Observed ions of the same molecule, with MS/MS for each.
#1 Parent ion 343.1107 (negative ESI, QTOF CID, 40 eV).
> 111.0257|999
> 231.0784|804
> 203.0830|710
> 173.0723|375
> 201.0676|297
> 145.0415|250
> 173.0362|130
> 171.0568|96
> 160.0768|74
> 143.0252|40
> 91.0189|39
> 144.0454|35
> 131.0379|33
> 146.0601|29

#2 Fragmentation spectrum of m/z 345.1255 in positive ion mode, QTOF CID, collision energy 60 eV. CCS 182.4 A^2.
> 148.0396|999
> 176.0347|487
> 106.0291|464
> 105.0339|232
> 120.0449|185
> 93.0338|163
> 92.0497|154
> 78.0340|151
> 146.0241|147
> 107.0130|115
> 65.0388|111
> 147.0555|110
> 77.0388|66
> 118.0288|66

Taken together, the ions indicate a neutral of 344.1180 from 343.1107 as [M-H]-; 344.1182 from 345.1255 as [M+H]+.
FORMULA: C18H17FN2O4
FRAGMENTS: from the [M+H]+ precursor, 176.0347 C9H6NO3+, 148.0396 C8H6NO2+, 120.0449 C7H6NO+, 106.0291 C6H4NO+, 105.0339 C7H5O+
SMILES: CC(COc1cccc(F)c1)NC(=O)c1cccc2c1OCC(=O)N2
